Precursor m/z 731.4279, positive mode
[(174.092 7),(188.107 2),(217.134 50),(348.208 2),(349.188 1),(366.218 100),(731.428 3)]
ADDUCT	[2M+H]+
NEUTRAL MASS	365.2103
FORMULA	C22H27N3O2
PRECURSOR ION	C44H55N6O4+
FRAGMENTS	366.218 C22H28N3O2+, 217.134 C13H17N2O+, 174.092 C11H12NO+
GROUPS	amide, methoxy, secondary amine, benzene ring, piperazine
SMILES	COc1ccccc1C1CNCCN1C(=O)c1ccc2c(c1)CCNCC2
NAME	7-[2-(2-methoxyphenyl)piperazine-1-carbonyl]-2,3,4,5-tetrahydro-1H-3-benzazepine
INSTRUMENT	Bruker timsTOF Pro 2
COLLISION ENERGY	20/40/60 eV combined
CCS	281.6
